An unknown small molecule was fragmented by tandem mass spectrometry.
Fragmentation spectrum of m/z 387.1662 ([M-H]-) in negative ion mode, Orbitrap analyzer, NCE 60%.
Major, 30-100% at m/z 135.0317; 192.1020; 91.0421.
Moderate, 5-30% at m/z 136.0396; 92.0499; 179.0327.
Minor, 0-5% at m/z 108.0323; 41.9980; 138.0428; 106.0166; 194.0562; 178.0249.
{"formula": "C19H24N4O5", "smiles": "CCCCOC(=O)c1ccc(NC(=O)CNC(=O)c2cn(C)nc2OC)cc1"}
